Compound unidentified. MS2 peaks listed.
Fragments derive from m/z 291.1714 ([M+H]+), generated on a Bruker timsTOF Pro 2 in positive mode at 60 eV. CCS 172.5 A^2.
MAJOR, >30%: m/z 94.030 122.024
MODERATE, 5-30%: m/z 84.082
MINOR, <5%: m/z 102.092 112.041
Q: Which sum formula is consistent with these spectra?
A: C16H22N2O3
Q: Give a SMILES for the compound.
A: O=C(c1cccnc1O)N1CCC(OC2CCCC2)CC1
Q: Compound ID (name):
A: 3-[4-(cyclopentyloxy)piperidine-1-carbonyl]pyridin-2-ol
